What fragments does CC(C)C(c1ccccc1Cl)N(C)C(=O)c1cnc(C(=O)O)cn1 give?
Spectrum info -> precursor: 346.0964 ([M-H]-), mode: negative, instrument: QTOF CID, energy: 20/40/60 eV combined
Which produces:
302.106 100 C16H17ClN3O-
120.021 18 C5H2N3O-
346.096 16 C17H17ClN3O3-
135.044 12
Ion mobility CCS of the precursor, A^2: 199.8
